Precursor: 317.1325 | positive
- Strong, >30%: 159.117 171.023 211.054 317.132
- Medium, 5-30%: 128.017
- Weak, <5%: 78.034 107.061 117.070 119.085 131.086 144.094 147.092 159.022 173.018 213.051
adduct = [M+H]+
candidate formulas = C12H23F2O5P (+0.3 ppm), C17H20N2O2S (+2.1 ppm), C11H22F2N2O4S (-5.1 ppm), C9H17ClN10O (-7.3 ppm); 52 CHNOPSFCl formulas within 10 ppm
formula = C17H20N2O2S
precursor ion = C17H21N2O2S+
rdbe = 9
smiles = Cc1ccc(C2CCN(S(=O)(=O)c3ccccn3)C2)c(C)c1
instrument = Bruker timsTOF Pro 2
collision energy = 20 eV
ccs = 167.8
